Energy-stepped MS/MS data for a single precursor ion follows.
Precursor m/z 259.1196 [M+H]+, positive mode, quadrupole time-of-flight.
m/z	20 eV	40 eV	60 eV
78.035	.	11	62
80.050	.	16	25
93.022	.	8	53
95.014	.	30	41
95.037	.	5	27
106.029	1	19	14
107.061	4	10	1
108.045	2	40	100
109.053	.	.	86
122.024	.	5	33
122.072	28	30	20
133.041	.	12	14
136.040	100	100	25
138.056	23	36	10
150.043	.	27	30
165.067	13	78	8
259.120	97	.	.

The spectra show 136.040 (C7H6NO2+) as the strongest signal at low energy, with 108.045 (C6H6NO+) taking its place at high energy.
1. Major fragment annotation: 165.067 C8H9N2O2+; 150.043 C7H6N2O2+; 138.056 C7H8NO2+; 136.040 C7H6NO2+; 133.041 C7H5N2O+; 122.072 C6H8N3+; 122.024 C6H4NO2+; 108.045 C6H6NO+
2. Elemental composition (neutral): C13H14N4O2
3. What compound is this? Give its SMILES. COc1ccc(C(=O)N2CCc3[nH]ncc3C2)cn1
